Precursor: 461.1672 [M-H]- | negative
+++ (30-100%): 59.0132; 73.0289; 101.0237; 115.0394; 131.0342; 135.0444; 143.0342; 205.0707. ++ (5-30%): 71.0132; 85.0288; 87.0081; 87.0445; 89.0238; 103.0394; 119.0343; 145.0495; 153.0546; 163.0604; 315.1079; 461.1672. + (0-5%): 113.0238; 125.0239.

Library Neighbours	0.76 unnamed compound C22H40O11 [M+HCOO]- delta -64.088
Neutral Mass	462.1737
Candidate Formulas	C14H29ClF2N8O3S (+1.0 ppm), C20H30O12 (+1.6 ppm), C20H29F2N2O6P (+2.9 ppm), C11H27ClF4N8O5 (+3.4 ppm), C15H30ClF2N6O4P (+4.8 ppm); 129 CHNOPSFCl formulas within 5 ppm
Formula	C20H30O12
Fragments	205.0707 C8H13O6-; 143.0342 C6H7O4-; 135.0444 C8H7O2-; 131.0342 C5H7O4-; 115.0394 C5H7O3-; 101.0237 C4H5O3-; 73.0289 C3H5O2-; 59.0132 C2H3O2-
Class	Organic oxygen compounds / Organooxygen compounds
Smiles	CC1OC(OCC2OC(OCCc3ccc(O)c(O)c3)C(O)C(O)C2O)C(O)C(O)C1O
Name	Forsythoside E
Reported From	Forsythia viridissima, Forsythia suspensa
Instrument	Orbitrap ID-X
Collision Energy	NCE 45%
